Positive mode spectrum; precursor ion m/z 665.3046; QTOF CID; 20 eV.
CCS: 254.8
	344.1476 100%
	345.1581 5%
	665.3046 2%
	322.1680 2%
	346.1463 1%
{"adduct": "[2M+Na]+", "formula": "C17H23NO5", "precursor_ion": "C34H46N2NaO10+", "fragments": "344.1476 C17H23NNaO5+"}
